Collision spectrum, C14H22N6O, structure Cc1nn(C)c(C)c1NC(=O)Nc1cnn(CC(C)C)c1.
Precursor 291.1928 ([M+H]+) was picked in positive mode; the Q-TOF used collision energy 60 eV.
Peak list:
68.0503  7
80.0505  17 <C5H6N+>
82.0660  16
83.0613  88 <C4H7N2+>
84.0565  7 <C3H6N3+>
95.0609  42 <C5H7N2+>
107.0607  12 <C6H7N2+>
109.0639  10
109.0765  50 <C6H9N2+>
110.0355  23 <C4H4N3O+>
110.0839  29 <C6H10N2+>
111.0553  16
121.0402  11 <C6H5N2O+>
122.0352  11 <C5H4N3O+>
124.0874  20 <C6H10N3+>
125.0716  7
135.0555  7 <C7H7N2O+>
136.0512  32 <C6H6N3O+>
137.0589  44
152.0822  100 <C7H10N3O+>
